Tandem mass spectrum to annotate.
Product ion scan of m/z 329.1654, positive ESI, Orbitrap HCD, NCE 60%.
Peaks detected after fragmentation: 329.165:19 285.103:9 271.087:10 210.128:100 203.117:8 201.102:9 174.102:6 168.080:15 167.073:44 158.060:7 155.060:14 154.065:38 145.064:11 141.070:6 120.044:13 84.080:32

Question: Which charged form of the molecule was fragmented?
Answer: [M+H]+
Question: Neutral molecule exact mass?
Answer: 328.1576
Question: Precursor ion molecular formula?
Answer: C22H21N2O+
Question: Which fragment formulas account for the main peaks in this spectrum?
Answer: 271.087 C18H11N2O+; 201.102 C12H13N2O+; 155.060 C10H7N2+
Question: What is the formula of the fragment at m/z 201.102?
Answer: C12H13N2O+
Question: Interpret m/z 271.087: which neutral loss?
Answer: C4H10
Question: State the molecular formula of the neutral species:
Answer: C22H20N2O
Question: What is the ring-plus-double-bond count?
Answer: 14
Question: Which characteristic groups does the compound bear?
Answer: benzene ring; pyrimidine
Question: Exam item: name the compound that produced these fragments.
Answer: 2-butyl-3-naphthalen-2-ylquinazolin-4-one
Question: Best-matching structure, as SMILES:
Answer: c1cc2ccccc2cc1-n1c(CCCC)nc2ccccc2c1=O
